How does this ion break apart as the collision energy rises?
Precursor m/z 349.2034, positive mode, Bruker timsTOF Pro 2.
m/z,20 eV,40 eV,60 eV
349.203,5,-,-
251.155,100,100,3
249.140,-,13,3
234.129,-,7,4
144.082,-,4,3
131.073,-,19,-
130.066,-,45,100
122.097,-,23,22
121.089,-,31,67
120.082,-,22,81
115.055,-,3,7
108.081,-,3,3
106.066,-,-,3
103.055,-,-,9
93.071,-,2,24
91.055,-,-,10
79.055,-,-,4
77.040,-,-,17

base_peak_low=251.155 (C17H19N2+); base_peak_high=130.066 (C9H8N+)
Precursor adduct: [M+H]+. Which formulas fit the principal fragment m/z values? 251.155 C17H19N2+, 249.140 C17H17N2+, 131.073 C9H9N+, 130.066 C9H8N+, 122.097 C8H12N+, 121.089 C8H11N+, 120.082 C8H10N+, 93.071 C7H9+. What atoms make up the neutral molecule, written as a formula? C21H24N4O. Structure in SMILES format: CCc1nnc(C2Cc3ccccc3CN2Cc2cc(C)cc(C)n2)o1.
